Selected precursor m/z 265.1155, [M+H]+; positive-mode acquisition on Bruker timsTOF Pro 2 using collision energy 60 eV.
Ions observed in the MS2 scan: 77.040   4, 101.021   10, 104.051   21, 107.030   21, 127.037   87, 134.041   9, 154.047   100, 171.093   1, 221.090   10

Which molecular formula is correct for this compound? C14H14F2N2O
Report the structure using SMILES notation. c1cc(C(F)F)ccc1-c1nc(CC)c(C)c(=O)[nH]1
